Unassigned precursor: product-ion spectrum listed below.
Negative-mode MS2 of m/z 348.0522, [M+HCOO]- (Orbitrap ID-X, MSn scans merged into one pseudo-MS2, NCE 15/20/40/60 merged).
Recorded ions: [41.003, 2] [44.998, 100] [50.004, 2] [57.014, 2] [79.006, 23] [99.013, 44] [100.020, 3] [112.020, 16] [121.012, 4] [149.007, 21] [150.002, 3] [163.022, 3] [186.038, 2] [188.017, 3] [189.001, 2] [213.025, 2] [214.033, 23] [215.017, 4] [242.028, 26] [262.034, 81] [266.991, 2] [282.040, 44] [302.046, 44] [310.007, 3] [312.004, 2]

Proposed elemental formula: C13H12F3NO2S. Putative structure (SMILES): O=C(CCC(F)(F)F)NCc1cc(-c2ccco2)cs1.
